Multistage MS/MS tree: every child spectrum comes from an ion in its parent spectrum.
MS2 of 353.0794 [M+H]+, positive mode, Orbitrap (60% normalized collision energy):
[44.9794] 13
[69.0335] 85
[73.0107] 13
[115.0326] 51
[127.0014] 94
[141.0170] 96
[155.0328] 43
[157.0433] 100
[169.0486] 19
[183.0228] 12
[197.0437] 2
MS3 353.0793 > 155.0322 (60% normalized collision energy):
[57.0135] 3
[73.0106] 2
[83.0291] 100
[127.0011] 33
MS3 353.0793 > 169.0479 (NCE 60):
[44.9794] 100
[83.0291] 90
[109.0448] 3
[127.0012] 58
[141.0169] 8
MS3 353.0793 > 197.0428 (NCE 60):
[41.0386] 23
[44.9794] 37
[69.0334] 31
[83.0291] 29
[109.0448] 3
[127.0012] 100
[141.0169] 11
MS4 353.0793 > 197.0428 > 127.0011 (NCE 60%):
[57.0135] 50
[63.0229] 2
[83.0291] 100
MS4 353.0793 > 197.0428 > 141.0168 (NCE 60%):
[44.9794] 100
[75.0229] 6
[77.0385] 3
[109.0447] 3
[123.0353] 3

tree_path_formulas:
C16H18FN2O2S2+ -(C8H10N2O2S)-> C8H8FS+
C16H18FN2O2S2+ -(C7H8N2O2S)-> C9H10FS+
C16H18FN2O2S2+ -(C6H8N2OS)-> C10H10FOS+ -(C4H6O)-> C6H4FS+
C16H18FN2O2S2+ -(C6H8N2OS)-> C10H10FOS+ -(C3H4O)-> C7H6FS+
What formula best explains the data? C16H17FN2O2S2. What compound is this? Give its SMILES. C(CCSc1ccc(F)cc1)C(=O)Nc1nc(C)c(C(C)=O)s1.
